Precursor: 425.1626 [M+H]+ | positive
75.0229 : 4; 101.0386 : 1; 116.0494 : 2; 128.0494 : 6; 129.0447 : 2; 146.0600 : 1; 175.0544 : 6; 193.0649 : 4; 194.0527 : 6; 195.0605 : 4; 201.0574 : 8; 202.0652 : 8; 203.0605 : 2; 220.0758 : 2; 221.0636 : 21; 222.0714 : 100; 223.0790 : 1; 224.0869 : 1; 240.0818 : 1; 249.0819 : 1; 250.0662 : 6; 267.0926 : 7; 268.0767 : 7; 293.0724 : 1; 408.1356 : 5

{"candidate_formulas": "C13H24N6O10 (-0.2 ppm), C12H25ClF4N8S (+1.3 ppm), C22H21FN4O4 (+1.5 ppm), C25H20N4O3 (+4.2 ppm); 96 CHNOPSFCl formulas within 5 ppm", "formula": "C22H21FN4O4", "fragments": "222.0714 C15H9FN+; 221.0636 C15H8FN+; 202.0652 C15H8N+", "groups": "carboxylic acid, amide, urea, benzene ring, pyridine, aryl fluoride", "name": "EiM08-22274", "smiles": "NC(=O)NCCCC(NC(=O)c1cc(-c2ccc(F)cc2)nc2ccccc12)C(=O)O", "instrument": "Orbitrap ID-X, MSn scans merged into one pseudo-MS2", "collision_energy": "stepped or merged NCE 20/30/40/60"}
